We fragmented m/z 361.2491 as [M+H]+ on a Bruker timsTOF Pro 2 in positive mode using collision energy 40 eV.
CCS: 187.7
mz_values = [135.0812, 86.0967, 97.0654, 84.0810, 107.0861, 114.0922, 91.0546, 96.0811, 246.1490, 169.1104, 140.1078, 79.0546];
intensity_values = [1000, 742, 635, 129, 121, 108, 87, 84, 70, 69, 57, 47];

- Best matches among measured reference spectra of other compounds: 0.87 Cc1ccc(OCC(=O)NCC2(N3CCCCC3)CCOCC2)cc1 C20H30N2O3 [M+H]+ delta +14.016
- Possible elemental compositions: C21H32N2O3 (+1.5 ppm), C18H33FN2O4 (-1.7 ppm), C20H37ClO3 (-3.6 ppm), C15H33N6O2P (+4.3 ppm), C16H32F4N2O2 (+5.1 ppm); 20 CHNOPSFCl formulas within 10 ppm
- Determine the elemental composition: C21H32N2O3
- Characteristic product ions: 84.0810 = tetrahydropyridinium (piperidine type)
- Deduced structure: Cc1ccc(OC(C)C(=O)NCC2(N3CCCCC3)CCOCC2)cc1
- State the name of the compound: 2-(4-methylphenoxy)-N-{[4-(piperidin-1-yl)oxan-4-yl]methyl}propanamide
